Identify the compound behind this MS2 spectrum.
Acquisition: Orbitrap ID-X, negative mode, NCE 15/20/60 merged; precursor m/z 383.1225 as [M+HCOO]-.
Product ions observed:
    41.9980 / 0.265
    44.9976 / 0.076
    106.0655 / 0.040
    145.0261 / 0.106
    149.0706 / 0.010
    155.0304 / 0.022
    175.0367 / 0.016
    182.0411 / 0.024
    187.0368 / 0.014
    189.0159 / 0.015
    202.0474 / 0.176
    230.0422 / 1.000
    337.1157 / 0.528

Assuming [M+HCOO]-, what neutral mass results? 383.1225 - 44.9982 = 338.1243 Da.
Accurate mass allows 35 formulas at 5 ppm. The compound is C17H17F3N2O2 (+0.3 ppm, 9 rings plus double bonds).
Fragment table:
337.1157 C17H16F3N2O2-, loss of formic acid from the adduct (CH2O2)
106.0655 C7H8N-, loss of C11H10F3NO4
41.9980 CNO-, loss of C17H18F3NO3; cyanate
Structural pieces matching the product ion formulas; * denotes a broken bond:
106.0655 *Nc1ccc(C)cc1
Compound: Cc1ccc(NC(=O)NCC(O)c2ccc(C(F)(F)F)cc2)cc1; Formula: C17H17F3N2O2
